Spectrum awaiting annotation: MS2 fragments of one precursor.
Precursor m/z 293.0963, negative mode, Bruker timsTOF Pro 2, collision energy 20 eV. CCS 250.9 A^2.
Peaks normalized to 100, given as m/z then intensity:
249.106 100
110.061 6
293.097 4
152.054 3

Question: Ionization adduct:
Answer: [M-H]-
Question: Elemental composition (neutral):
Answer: C14H18N2O3S
Question: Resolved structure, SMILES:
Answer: C1(c2nc(C)cs2)CCN(C(=O)C2(C(=O)O)CC2)CC1
Question: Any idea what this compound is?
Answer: 1-[4-(4-methyl-1,3-thiazol-2-yl)piperidine-1-carbonyl]cyclopropane-1-carboxylic acid
